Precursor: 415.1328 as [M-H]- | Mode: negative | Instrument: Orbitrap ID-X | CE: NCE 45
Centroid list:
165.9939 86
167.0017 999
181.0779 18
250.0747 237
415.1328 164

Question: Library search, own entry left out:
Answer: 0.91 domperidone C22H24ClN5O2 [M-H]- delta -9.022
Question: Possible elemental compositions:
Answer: C14H27ClF2N6S2 (+1.3 ppm), C13H23ClF6N4O2 (-3.1 ppm), C21H22ClFN4O2 (-3.5 ppm), C15H29ClN2O7S (+4.0 ppm); 95 CHNOPSFCl formulas within 5 ppm
Question: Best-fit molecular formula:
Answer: C21H22ClFN4O2
Question: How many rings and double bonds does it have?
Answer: 12
Question: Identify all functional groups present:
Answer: amide; tertiary amine; benzene ring; piperidine; imidazole; aryl fluoride; aryl chloride
Question: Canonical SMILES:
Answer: O=C(NCCN1CCC(n2c(=O)[nH]c3cc(Cl)ccc32)CC1)c1ccc(F)cc1
Question: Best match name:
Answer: Halopemide
